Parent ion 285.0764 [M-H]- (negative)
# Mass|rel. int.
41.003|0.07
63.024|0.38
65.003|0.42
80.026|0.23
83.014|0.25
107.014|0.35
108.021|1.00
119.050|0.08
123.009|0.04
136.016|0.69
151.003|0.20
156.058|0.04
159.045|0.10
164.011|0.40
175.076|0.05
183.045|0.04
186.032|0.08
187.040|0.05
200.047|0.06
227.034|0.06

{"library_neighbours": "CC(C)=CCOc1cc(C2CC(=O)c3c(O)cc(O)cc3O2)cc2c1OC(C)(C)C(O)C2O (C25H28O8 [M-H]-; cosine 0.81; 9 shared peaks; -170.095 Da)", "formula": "C16H14O5", "fragments": "164.011 C8H4O4-, 159.045 C10H7O2-, 151.003 C7H3O4-, 136.016 C7H4O3-, 108.021 C6H4O2-, 107.014 C6H3O2-, 80.026 C5H4O-, 63.024 C5H3-", "class": "O-methylated flavonoids", "np_class": "Shikimates and Phenylpropanoids > Flavonoids > Flavanones", "name": "Isosakuranetin", "smiles": "COc1ccc(C2CC(=O)c3c(O)cc(O)cc3O2)cc1", "reported_from": "Chromolaena odorata, Artemisia campestris, Populus tremuloides, Populus grandidentata and 30 more", "instrument": "Orbitrap ID-X", "collision_energy": "60% (normalized)"}
